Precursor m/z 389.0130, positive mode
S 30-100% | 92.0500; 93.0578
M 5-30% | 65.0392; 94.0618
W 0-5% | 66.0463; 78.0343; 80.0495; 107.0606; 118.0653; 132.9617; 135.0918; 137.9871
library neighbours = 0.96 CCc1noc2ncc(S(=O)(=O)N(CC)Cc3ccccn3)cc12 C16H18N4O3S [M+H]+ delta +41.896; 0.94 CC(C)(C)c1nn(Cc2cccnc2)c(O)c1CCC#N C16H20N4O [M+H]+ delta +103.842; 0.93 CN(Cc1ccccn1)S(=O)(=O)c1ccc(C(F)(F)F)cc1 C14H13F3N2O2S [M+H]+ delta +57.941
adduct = [M+H]+
formula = C15H14Cl2N2O4S
fragments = 135.0918 C8H11N2+, 107.0606 C6H7N2+, 93.0578 C6H7N+, 92.0500 C6H6N+, 80.0495 C5H6N+, 78.0343 C5H4N+
groups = carboxylic acid; sulfonamide; benzene ring; pyridine; aryl chloride
smiles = CCN(Cc1ccccn1)S(=O)(=O)c1cc(C(=O)O)c(Cl)cc1Cl
instrument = Bruker timsTOF Pro 2
collision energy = 60 eV
ccs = 183.7
